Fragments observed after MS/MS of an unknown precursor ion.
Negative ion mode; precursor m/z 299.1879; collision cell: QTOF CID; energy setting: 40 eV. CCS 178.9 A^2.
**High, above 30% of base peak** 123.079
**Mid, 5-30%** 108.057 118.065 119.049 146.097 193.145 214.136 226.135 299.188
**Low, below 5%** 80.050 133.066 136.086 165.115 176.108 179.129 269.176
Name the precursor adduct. [M-H]-. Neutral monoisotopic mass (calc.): 300.1950. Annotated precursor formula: C17H23N4O-. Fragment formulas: 146.097 C10H12N-; 123.079 C8H11O-; 108.057 C5H6N3-. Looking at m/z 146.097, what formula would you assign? C10H12N-. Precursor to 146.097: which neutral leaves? C7H11N3O. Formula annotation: C17H24N4O. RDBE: 8. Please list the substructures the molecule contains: tertiary amine; benzene ring; morpholine. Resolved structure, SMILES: CC(C)c1nc(CN2CC(c3ccccc3)OCC2C)n[nH]1. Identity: 5-methyl-2-phenyl-4-{[5-(propan-2-yl)-1H-1,2,4-triazol-3-yl]methyl}morpholine.
